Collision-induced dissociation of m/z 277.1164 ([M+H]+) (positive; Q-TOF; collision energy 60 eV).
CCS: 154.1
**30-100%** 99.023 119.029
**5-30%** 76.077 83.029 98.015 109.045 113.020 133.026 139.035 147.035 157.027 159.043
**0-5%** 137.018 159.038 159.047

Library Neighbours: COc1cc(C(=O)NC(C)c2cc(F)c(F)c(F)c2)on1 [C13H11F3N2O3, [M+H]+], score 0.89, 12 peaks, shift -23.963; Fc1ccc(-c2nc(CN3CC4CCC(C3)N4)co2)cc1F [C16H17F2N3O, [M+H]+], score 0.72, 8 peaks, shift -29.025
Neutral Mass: 276.1086
Formula: C12H15F3N2O2
Fragments: 139.035 C8H5F2+, 133.026 C6H4F3+, 119.029 C8H4F+, 109.045 C7H6F+, 76.077 C3H10NO+
Diagnostic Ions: 109.045 = fluorobenzyl
Groups: alcohol, urea, benzene ring, aryl fluoride
Smiles: O=C(NCCCO)NCCc1cc(F)c(F)c(F)c1
Name: 3-(3-hydroxypropyl)-1-[2-(3,4,5-trifluorophenyl)ethyl]urea
